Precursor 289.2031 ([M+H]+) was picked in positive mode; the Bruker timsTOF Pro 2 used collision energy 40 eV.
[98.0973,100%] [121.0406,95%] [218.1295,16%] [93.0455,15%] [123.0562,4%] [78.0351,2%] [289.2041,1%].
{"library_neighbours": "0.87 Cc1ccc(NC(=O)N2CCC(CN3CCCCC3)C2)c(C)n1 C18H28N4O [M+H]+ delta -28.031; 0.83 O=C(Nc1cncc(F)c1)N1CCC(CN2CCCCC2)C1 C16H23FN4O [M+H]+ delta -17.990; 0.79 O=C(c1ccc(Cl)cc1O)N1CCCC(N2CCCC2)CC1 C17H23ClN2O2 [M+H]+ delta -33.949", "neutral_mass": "288.1950", "candidate_formulas": "C16H24N4O (+2.8 ppm), C14H29N2O2P (-2.9 ppm), C15H29ClN2O (-3.5 ppm), C11H24F4N4 (+7.3 ppm); 9 CHNOPSFCl formulas within 10 ppm", "formula": "C16H24N4O", "fragments": "218.1295 C12H16N3O+, 123.0562 C6H7N2O+, 121.0406 C6H5N2O+, 98.0973 C6H12N+, 93.0455 C5H5N2+", "smiles": "Nc1ccncc1C(=O)N1CCCC(N2CCCC2)CC1", "name": "3-[4-(pyrrolidin-1-yl)azepane-1-carbonyl]pyridin-4-amine"}
